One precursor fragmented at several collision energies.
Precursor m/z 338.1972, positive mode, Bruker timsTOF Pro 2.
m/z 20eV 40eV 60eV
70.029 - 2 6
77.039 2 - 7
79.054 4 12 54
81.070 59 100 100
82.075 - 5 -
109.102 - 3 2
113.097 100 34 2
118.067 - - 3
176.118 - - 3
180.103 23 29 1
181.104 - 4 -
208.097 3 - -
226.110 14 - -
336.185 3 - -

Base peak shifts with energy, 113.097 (C7H13O+) first, then 81.070 (C6H9+) at the top of the ramp.
Adduct	[M+H]+
Fragments	226.110 C11H16NO4+; 180.103 C10H14NO2+; 113.097 C7H13O+; 81.070 C6H9+; 79.054 C6H7+
Formula	C18H27NO5
Name	3-methoxycyclohexyl 2-(1,3-dioxo-octahydro-1H-isoindol-2-yl)propanoate
Smiles	COC1CCCC(OC(=O)C(C)N2C(=O)C3CCCCC3C2=O)C1
